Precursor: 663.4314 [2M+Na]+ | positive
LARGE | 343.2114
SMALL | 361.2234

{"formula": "C17H28N4O2", "fragments": "343.2114 C17H28N4NaO2+", "instrument": "Bruker timsTOF Pro 2", "collision_energy": "20 eV", "ccs": "269.4"}
